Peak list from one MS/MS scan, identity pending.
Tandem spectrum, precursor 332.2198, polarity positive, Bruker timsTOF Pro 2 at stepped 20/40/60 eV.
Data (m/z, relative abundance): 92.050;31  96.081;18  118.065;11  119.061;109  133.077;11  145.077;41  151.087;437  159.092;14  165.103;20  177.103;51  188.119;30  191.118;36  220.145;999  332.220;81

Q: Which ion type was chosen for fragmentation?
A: [M+H]+
Q: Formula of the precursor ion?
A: C16H26N7O+
Q: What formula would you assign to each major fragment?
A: 220.145 C12H18N3O+; 191.118 C11H15N2O+; 188.119 C11H14N3+; 177.103 C10H13N2O+; 151.087 C8H11N2O+; 145.077 C9H9N2+; 119.061 C7H7N2+
Q: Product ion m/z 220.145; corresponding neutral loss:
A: C4H8N4
Q: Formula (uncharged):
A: C16H25N7O
Q: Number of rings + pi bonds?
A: 8
Q: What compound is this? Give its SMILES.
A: CCCn1nnnc1CN1CCCC(c2ccnc(COC)n2)C1
